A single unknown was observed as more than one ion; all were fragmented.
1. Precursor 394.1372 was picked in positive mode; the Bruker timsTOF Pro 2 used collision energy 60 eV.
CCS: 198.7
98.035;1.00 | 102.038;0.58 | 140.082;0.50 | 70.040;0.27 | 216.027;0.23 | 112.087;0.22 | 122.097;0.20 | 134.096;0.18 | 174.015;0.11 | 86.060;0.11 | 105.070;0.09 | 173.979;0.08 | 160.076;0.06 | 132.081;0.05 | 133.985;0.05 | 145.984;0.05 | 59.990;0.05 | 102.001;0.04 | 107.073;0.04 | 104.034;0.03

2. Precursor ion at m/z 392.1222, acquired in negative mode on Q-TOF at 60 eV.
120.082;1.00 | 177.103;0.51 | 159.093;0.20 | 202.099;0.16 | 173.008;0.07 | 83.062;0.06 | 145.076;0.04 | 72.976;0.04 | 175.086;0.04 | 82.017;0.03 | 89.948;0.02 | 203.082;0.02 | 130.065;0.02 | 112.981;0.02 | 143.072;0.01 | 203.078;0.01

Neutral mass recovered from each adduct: 393.1299 from 394.1372 as [M+H]+, 393.1295 from 392.1222 as [M-H]-.
What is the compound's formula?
C17H23N5O2S2
Fragmentation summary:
from the [M-H]- precursor, 177.103 C10H13N2O-; 159.093 C10H11N2-; 145.076 C9H9N2-; 120.082 C8H10N-; 72.976 C2HOS-
What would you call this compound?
N-{[(2,3-dimethylphenyl)carbamoyl]methyl}-2-({5-[(propan-2-yl)amino]-1,3,4-thiadiazol-2-yl}sulfanyl)acetamide
What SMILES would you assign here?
C(=O)(CNC(=O)CSc1nnc(NC(C)C)s1)Nc1cccc(C)c1C
